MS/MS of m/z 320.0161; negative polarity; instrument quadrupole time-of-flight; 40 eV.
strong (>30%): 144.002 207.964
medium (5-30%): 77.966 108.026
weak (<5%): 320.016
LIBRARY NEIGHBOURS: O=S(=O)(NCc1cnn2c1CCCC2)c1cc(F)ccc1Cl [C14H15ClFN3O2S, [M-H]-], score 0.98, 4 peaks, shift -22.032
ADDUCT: [M-H]-
FORMULA: C12H13ClFNO4S
GROUPS: carboxylic acid, sulfonamide, benzene ring, aryl fluoride, aryl chloride
SMILES: O=C(O)C1CCC(NS(=O)(=O)c2cc(F)ccc2Cl)C1
